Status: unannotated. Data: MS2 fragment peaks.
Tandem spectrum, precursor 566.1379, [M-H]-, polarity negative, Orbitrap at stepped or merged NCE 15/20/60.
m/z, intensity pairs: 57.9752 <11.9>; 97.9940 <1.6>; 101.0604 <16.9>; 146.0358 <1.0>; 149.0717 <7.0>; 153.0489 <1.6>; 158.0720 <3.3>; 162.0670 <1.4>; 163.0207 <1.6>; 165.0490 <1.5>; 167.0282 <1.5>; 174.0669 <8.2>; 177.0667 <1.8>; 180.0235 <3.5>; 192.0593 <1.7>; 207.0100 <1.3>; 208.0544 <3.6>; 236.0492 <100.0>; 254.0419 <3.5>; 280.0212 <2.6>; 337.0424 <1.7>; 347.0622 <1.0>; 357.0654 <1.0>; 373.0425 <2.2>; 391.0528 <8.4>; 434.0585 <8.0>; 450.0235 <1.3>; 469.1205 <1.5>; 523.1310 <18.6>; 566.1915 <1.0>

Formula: C23H29N5O8S2
Inferred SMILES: CCC=C(C(=O)NC1C(=O)N2C(C(=O)OCOC(=O)C(C)(C)C)=C(COC(N)=O)CSC12)c1csc(N)n1
What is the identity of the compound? Cefcapene pivoxil
